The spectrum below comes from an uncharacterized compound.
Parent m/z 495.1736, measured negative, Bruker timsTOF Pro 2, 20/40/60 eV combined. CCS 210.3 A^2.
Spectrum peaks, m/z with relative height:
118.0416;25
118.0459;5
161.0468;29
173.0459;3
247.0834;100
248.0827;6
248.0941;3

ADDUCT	[2M-H]-
NEUTRAL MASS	248.0909
PRECURSOR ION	C22H23N8O6-
FRAGMENTS	247.0834 C11H11N4O3-; 161.0468 C7H5N4O-; 118.0416 C6H4N3-
FORMULA	C11H12N4O3
RDBE	8
GROUPS	carboxylic acid; amide; benzene ring
SMILES	CC(CNC(=O)c1ccc2[nH]nnc2c1)C(=O)O
NAME	3-[(1H-1,2,3-benzotriazol-5-yl)formamido]-2-methylpropanoic acid
